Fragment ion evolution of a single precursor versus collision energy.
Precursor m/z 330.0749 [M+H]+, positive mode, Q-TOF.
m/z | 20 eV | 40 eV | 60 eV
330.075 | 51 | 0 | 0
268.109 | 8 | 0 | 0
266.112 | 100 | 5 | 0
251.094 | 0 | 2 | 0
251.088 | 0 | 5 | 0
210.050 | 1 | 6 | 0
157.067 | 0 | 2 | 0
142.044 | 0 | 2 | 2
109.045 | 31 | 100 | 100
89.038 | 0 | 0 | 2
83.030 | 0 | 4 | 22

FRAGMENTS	109.045 C7H6F+
FORMULA	C13H16FN3O2S2
SMILES	CC(C)(C)c1nnc(NS(=O)(=O)Cc2cccc(F)c2)s1
